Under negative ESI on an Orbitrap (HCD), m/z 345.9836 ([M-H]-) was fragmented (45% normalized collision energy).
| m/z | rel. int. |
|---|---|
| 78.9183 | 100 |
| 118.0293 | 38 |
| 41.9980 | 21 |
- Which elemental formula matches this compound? C14H10BrN3O3
- For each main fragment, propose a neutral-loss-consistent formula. 118.0293 C7H4NO-; 78.9183 Br-; 41.9980 CNO-
- Structurally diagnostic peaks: 78.9183 = bromide; 41.9980 = cyanate
- List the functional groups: amide; benzene ring; pyridine; aryl bromide
- Deduced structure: C1Oc2ccc(C=NNC(=O)c3cncc(Br)c3)cc2O1
